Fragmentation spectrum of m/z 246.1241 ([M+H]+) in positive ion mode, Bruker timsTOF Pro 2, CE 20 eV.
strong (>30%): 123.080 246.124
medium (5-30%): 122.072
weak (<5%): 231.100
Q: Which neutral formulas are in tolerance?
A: C13H15N3O2 (+1.6 ppm), C8H15F4N3O (+6.9 ppm), C7H17F2N3O4 (-7.7 ppm); 10 CHNOPSFCl formulas within 10 ppm
Q: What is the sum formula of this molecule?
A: C13H15N3O2
Q: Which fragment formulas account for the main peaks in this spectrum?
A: 231.100 C12H13N3O2+, 122.072 C6H8N3+
Q: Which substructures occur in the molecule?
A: methoxy; benzene ring
Q: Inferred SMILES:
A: COc1ccc(OCc2nnc3n2CCC3)cc1
